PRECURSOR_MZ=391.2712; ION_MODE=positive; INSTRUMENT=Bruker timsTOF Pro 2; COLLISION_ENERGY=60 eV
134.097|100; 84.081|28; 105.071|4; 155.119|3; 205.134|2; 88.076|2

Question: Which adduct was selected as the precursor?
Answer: [M+H]+
Question: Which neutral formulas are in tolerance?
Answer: C18H35FN4O4 (-0.8 ppm), C21H34N4O3 (+2.1 ppm), C16H35ClN8O (+4.3 ppm), C17H30N10O (+9.0 ppm); 24 CHNOPSFCl formulas within 10 ppm
Question: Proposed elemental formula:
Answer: C21H34N4O3
Question: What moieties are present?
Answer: amide; tertiary amine; benzene ring; morpholine
Question: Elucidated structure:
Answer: Cc1cccc(NC(=O)CN(C)CC(=O)NCC(C)(C)N2CCOCC2)c1C
Question: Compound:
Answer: 2-({[(2,3-dimethylphenyl)carbamoyl]methyl}(methyl)amino)-N-[2-methyl-2-(morpholin-4-yl)propyl]acetamide
